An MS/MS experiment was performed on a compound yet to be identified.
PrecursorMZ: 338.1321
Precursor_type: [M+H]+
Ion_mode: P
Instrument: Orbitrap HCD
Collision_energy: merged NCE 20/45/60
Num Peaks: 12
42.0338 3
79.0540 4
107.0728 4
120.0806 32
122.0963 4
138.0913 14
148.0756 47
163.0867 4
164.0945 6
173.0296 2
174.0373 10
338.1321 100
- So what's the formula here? C19H19N3OS
- Compound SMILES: CN(C)c1cccc(C(=O)NCc2cncc(-c3cccs3)c2)c1
